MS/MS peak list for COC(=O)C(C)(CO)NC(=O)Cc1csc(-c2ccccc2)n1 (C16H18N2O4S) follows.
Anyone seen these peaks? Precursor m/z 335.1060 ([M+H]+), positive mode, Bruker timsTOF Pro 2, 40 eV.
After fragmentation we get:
strong (>30%): 174.0382
medium (5-30%): 257.0754 201.0490 202.0332 104.0500
weak (<5%): 188.0537 74.0609 70.9954 85.0286 134.0819
Ion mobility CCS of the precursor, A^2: 178.8
